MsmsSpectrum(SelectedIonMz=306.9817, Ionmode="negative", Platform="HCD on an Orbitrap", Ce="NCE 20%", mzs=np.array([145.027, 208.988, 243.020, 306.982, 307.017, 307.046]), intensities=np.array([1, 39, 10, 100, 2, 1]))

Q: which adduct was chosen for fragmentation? [M-H]-
How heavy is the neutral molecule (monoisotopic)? 307.9901
Candidate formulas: C10H2ClF5N4 (+0.5 ppm), C9H3F3N2O7 (-0.8 ppm), C9H7Cl2FN4O3 (+3.4 ppm), C10H7F3N2O2S2 (-3.7 ppm); 39 CHNOPSFCl formulas within 5 ppm
Neutral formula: C10H7F3N2O2S2
Connectivity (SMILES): O=S(=O)(Nc1nccs1)c1cccc(C(F)(F)F)c1
